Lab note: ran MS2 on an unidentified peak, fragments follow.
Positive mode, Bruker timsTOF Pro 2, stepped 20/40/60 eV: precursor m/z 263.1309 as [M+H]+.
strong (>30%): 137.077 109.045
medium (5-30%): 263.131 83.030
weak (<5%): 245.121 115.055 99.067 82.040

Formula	C13H15FN4O
Smiles	CC(C)(C(=O)NCc1nnc[nH]1)c1ccccc1F
